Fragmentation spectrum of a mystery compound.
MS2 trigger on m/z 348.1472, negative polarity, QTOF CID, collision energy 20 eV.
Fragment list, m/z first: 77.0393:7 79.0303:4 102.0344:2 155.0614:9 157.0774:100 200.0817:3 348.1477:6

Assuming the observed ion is [M-H]-, M is 348.1472 + 1.0073 = 349.1545 Da.
Mass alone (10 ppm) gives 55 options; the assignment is C19H19N5O2, error +1.7 ppm, RDBE 13.
Given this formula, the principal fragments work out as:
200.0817 C11H10N3O-, loss of C8H8N2O
157.0774 C10H9N2-, loss of C9H9N3O2
155.0614 C10H7N2-, loss of C9H11N3O2
79.0303 C4H3N2-, loss of C15H15N3O2
77.0393 C6H5-, loss of C13H13N5O2
Parts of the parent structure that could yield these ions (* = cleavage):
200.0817 *NC(=O)C(c1ccccc1)n1cccn1
157.0774 *C(c1ccccc1)n1cccn1
155.0614 *C(c1ccccc1)n1cccn1
79.0303 *C(*)n1cccn1
Here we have N-{[4-(carbamoylamino)phenyl]methyl}-2-phenyl-2-(1H-pyrazol-1-yl)acetamide, C19H19N5O2, whose SMILES is NC(=O)Nc1ccc(CNC(=O)C(c2ccccc2)n2cccn2)cc1.
